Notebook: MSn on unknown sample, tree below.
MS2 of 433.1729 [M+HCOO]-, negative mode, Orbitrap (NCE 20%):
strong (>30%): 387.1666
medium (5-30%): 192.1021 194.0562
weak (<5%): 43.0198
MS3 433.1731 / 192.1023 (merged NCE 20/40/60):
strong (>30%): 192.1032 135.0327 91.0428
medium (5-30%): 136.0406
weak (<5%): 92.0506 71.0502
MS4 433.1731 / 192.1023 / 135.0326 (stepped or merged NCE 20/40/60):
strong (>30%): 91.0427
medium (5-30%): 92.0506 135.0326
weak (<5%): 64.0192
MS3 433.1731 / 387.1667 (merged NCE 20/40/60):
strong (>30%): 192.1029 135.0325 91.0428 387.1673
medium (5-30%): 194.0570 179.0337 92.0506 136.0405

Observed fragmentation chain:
C20H25N4O7-, minus C9H11N3O5 gives C11H14NO2-, minus C4H9 gives C7H5NO2-
C20H25N4O7-, minus CH2O2 gives C19H23N4O5-
Formula	C19H24N4O5
Smiles	CCCCOC(=O)c1ccc(NC(=O)CNC(=O)c2cn(C)nc2OC)cc1
